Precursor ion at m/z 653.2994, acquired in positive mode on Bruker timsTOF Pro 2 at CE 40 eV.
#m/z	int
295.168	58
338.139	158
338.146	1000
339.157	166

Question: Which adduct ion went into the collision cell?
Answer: [2M+Na]+
Question: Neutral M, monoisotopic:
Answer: 315.1558
Question: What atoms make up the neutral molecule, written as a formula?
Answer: C15H20F3N3O
Question: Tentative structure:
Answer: Cc1nc(C(=O)N2CCC(C(F)(F)F)C3(CCC3)C2)c(C)[nH]1
Question: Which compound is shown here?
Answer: 6-(2,5-dimethyl-1H-imidazole-4-carbonyl)-9-(trifluoromethyl)-6-azaspiro[3.5]nonane
